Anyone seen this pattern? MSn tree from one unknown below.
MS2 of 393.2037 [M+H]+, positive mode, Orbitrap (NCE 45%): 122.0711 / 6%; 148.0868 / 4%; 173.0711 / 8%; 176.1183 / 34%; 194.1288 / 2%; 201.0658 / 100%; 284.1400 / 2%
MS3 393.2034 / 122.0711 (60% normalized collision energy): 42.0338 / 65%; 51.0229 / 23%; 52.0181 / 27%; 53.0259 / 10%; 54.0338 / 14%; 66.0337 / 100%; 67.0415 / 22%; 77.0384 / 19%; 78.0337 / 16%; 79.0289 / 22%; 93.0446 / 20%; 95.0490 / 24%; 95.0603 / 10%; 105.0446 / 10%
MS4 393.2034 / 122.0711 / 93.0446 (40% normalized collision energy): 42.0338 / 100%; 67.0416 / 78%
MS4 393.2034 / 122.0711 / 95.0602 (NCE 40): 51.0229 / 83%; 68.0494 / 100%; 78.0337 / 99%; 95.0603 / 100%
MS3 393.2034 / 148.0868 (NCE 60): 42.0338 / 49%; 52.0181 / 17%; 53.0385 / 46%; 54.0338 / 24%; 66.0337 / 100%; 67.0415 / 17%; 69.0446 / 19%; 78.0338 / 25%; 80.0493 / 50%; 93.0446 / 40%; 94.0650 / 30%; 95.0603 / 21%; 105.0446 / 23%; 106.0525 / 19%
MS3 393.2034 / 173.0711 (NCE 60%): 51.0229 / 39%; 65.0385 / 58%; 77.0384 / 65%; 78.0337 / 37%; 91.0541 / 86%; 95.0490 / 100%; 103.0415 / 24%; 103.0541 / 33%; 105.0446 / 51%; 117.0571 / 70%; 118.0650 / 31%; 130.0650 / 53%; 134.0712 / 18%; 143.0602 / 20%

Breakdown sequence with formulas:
C21H25N6O2+, minus C15H17N3O2 gives C6H8N3+, minus CH3N gives C5H5N2+
C21H25N6O2+, minus C15H17N3O2 gives C6H8N3+, minus CHN gives C5H7N2+
C21H25N6O2+, minus C13H15N3O2 gives C8H10N3+
C21H25N6O2+, minus C11H16N4O gives C10H9N2O+
1. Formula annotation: C21H24N6O2
2. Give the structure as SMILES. c1cc(-n2c(C)c[nH]c2=O)ccc1C(=O)NC1CCCN(c2ccc(C)nn2)C1
